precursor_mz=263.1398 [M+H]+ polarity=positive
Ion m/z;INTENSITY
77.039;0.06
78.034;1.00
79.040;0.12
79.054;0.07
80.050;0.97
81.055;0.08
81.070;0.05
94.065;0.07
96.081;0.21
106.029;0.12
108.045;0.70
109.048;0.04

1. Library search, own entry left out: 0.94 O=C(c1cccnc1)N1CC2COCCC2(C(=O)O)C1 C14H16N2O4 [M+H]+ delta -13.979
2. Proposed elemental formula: C14H18N2O3
3. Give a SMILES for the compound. O=C(O)CCC1CCCN(C(=O)c2cccnc2)C1
4. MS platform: Bruker timsTOF Pro 2
5. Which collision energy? 60 eV
6. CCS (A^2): 158.4
